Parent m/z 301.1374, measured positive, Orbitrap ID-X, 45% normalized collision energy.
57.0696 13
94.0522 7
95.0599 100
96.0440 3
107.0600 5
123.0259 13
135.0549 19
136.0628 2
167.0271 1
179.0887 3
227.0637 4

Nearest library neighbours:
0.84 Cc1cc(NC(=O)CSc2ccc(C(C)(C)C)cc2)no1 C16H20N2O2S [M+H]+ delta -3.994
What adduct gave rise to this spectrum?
[M+H]+
Provide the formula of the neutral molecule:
C17H20N2OS
Major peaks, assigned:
135.0549 C7H7N2O+, 123.0259 C7H7S+, 95.0599 C5H7N2+, 94.0522 C5H6N2+, 57.0696 C4H9+
Are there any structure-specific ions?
57.0696 = butyl cation
What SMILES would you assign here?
CC(C)(C)c1ccc(SCC(=O)Nc2ccccn2)cc1
